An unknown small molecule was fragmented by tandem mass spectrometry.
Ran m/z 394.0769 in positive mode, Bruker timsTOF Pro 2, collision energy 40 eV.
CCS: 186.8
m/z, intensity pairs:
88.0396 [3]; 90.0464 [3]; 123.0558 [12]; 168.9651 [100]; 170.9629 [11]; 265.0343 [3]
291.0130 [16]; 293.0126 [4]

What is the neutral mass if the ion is [M+H]+? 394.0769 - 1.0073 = 393.0696 Da.
Allowing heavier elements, C17H20BrN3O3 fits at +2.1 ppm (RDBE 9).
Interpretation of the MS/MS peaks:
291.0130 C13H12BrN2O+, loss of C4H9NO2
265.0343 C12H14BrN2+, loss of C5H7NO3
168.9651 C7H6Br+, loss of C10H15N3O3
123.0558 C6H7N2O+, loss of C11H14BrNO2
Identification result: 3-(1-{1-[(3-bromophenyl)methyl]-3,5-dimethyl-1H-pyrazol-4-yl}-N-methylformamido)propanoic acid (C17H20BrN3O3) with SMILES c1c(Br)cccc1Cn1nc(C)c(C(=O)N(C)CCC(=O)O)c1C.
